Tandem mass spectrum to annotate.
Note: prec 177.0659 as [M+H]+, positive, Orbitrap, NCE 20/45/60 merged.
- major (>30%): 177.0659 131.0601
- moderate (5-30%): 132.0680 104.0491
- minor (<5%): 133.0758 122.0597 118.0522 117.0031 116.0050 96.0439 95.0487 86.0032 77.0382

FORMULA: C9H8N2O2
SMILES: O=C(O)Cc1c[nH]c2ncccc12
